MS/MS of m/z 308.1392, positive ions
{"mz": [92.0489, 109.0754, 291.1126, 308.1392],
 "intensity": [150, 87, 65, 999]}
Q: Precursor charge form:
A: [M+H]+
Q: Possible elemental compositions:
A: C18H17N3O2 (-0.5 ppm), C9H19FN7O2P (-0.9 ppm), C10H19ClFN7O (-1.4 ppm), C12H22ClF4NO (-2.2 ppm); 16 CHNOPSFCl formulas within 5 ppm
Q: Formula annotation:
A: C18H17N3O2
Q: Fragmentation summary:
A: 291.1126 C18H15N2O2+, 109.0754 C6H9N2+, 92.0489 C6H6N+
Q: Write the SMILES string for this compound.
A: Cc1ccc(-c2cc(CC(=O)NCc3cccnc3)no2)cc1
Q: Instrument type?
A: Orbitrap ID-X
Q: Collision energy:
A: NCE 20%
